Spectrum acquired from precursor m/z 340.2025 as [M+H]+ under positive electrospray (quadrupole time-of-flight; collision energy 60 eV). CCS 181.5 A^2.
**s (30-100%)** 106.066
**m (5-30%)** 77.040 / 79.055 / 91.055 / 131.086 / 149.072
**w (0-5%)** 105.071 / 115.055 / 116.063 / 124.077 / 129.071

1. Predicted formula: C20H25N3O2
2. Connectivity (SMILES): Cc1cccc(CNC(=O)N2CCOC(CCc3ccccc3)C2)n1
